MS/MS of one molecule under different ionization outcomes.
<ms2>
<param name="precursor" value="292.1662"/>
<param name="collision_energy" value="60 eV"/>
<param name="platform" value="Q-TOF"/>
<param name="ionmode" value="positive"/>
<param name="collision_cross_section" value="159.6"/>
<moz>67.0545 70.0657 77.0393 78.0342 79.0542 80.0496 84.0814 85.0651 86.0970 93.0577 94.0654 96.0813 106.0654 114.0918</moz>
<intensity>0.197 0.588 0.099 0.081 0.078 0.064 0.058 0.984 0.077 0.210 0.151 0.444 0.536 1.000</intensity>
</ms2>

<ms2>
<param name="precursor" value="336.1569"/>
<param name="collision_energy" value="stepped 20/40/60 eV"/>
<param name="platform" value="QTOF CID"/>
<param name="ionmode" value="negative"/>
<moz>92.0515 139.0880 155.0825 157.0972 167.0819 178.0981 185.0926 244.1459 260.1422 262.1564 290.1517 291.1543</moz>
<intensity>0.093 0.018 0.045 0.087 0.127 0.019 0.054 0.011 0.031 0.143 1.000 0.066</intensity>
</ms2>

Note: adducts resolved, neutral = 291.1589 from 292.1662 as [M+H]+, 291.1587 from 336.1569 as [M+HCOO]-.
{"formula": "C15H21N3O3", "fragments": "from the [M+H]+ precursor, 114.0918 C6H12NO+; 106.0654 C7H8N+; 96.0813 C6H10N+; 85.0651 C5H9O+; 70.0657 C4H8N+", "name": "2-(3-hydroxy-2-oxoazepan-1-yl)-N-[2-(pyridin-3-yl)ethyl]acetamide", "smiles": "C1CCCN(CC(=O)NCCc2cccnc2)C(=O)C1O"}
